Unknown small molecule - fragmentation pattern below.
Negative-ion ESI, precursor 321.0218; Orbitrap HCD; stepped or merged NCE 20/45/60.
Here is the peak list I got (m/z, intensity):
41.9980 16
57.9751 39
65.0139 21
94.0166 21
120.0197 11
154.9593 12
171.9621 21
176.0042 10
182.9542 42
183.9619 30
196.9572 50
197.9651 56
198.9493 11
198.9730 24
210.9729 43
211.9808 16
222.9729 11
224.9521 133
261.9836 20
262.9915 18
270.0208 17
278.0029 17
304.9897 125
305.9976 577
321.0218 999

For [M-H]- the neutral molecule weighs 321.0218 + 1.0073 = 322.0291.
Taking C13H11ClN4O2S from the 53 candidates at 5 ppm (-0.1 ppm error, RDBE 10).
Given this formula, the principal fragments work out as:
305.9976 C12H7ClN4O2S-, loss of a methyl radical (CH3)
304.9897 C12H6ClN4O2S-, loss of CH4
224.9521 C8H2ClN2O2S-, loss of C5H8N2
197.9651 C7H3ClN2OS-, loss of C6H7N2O
196.9572 C7H2ClN2OS-, loss of C6H8N2O
Structural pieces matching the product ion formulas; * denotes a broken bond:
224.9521 *Oc1ccc(Cl)c2sc(NC(*)=O)nc12
197.9651 *Nc1nc2c(O*)ccc(Cl)c2s1
196.9572 *Nc1nc2c(O*)ccc(Cl)c2s1
In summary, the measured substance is c1cnn(C)c1C(=O)Nc1nc2c(OC)ccc(Cl)c2s1, of composition C13H11ClN4O2S.
